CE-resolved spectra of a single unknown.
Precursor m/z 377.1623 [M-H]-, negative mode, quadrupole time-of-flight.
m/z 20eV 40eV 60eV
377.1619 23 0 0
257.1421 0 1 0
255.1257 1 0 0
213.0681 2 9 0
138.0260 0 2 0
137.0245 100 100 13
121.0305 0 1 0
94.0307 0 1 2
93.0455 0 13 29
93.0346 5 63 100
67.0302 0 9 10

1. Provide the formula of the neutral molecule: C21H22N4O3
2. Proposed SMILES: O=C(NC1CC(Cn2cccn2)CC1O)c1ccccc1Oc1cccnc1
3. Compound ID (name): rac-N-[(1R,2R)-2-hydroxy-4-[(1H-pyrazol-1-yl)methyl]cyclopentyl]-2-(pyridin-3-yloxy)benzamide
